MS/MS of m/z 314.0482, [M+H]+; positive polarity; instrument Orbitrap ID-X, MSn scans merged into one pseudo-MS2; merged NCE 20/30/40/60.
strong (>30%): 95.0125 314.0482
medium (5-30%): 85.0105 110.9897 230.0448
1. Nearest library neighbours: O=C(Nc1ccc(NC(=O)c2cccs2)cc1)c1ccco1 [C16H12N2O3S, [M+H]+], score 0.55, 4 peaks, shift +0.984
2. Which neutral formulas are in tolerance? C16H11NO4S (+0.1 ppm), C8H12F5NO4S (+0.7 ppm), C8H13ClFN5O3S (-0.8 ppm); 37 CHNOPSFCl formulas within 5 ppm
3. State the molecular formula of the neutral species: C16H11NO4S
4. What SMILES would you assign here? O=C(Oc1cccc(NC(=O)c2cccs2)c1)c1ccco1
